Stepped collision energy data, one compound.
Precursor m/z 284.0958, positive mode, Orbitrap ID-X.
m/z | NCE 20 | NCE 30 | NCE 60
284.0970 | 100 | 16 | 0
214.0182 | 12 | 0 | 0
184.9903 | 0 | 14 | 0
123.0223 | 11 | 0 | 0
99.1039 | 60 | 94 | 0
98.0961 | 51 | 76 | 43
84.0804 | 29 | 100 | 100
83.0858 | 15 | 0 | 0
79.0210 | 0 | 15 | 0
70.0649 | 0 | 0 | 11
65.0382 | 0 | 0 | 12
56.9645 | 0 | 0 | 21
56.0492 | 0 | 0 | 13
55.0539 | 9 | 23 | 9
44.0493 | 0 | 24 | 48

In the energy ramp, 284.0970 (C13H18NO4S+) starts as the base peak and 84.0804 (C5H10N+) ends as it.
adduct	[M+H]+
fragments	214.0182 C8H8NO4S+, 184.9903 C7H5O4S+, 84.0804 C5H10N+, 83.0858 C6H11+, 70.0649 C4H8N+, 65.0382 C5H5+, 56.0492 C3H6N+, 55.0539 C4H7+
formula	C13H17NO4S
smiles	CC1CCCN(S(=O)(=O)c2ccc(C(=O)O)cc2)C1
